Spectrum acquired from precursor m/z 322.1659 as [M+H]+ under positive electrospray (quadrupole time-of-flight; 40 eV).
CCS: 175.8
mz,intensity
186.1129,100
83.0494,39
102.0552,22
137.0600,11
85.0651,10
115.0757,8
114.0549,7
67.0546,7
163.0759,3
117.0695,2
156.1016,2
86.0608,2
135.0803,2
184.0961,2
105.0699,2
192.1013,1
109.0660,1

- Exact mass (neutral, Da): 321.1576
- What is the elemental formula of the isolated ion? C17H24NO5+
- Give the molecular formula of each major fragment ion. 186.1129 C9H16NO3+; 137.0600 C8H9O2+; 102.0552 C4H8NO2+; 85.0651 C5H9O+; 83.0494 C5H7O+
- Annotate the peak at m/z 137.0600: C8H9O2+
- Neutral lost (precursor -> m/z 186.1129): C8H8O2
- Composition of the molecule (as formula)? C17H23NO5
- How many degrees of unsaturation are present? 7
- Functional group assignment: amide, methoxy, benzene ring
- What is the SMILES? COc1ccc2c(c1)OCCN(C(=O)COCC1CCOC1)C2
- Proper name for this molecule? 1-(8-methoxy-2,3,4,5-tetrahydro-1,4-benzoxazepin-4-yl)-2-[(oxolan-3-yl)methoxy]ethan-1-one
